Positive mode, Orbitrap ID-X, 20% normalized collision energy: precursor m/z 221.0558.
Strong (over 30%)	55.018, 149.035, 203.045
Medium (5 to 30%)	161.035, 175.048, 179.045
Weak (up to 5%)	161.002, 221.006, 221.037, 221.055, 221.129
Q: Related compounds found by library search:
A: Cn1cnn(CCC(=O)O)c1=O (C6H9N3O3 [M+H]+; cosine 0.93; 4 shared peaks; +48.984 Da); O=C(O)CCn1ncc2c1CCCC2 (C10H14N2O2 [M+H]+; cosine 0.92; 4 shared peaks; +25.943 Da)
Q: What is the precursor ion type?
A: [M+H]+
Q: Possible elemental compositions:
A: C10H8N2O4 (+0.5 ppm), C7H12ClF3O2 (+3.3 ppm), C5H11F3N2O2S (-3.7 ppm), C5H9ClN6O2 (+4.4 ppm); 8 CHNOPSFCl formulas within 5 ppm
Q: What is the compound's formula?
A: C10H8N2O4
Q: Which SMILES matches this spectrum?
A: O=C(O)CCN1C(=O)c2cccnc2C1=O
